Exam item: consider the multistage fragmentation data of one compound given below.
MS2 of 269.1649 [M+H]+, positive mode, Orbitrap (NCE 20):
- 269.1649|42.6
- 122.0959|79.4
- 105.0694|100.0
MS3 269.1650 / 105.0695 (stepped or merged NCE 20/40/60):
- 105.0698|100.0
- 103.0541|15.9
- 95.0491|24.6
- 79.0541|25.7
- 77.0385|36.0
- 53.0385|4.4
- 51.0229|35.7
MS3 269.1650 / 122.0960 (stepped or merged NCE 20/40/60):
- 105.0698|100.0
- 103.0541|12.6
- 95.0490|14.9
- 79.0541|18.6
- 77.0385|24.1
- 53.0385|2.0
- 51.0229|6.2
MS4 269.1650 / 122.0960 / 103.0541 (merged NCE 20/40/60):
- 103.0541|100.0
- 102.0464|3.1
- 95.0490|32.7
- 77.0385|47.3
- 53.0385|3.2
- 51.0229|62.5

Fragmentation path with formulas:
C17H21N2O+, minus C9H12N2O gives C8H9+
C17H21N2O+, minus C9H9NO gives C8H12N+, minus H5N gives C8H7+
{"formula": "C17H20N2O", "class": "Benzenoids > Benzene and substituted derivatives", "smiles": "O=C(NCCc1ccccc1)NCCc1ccccc1", "name": "1,3-Diphenethylurea"}
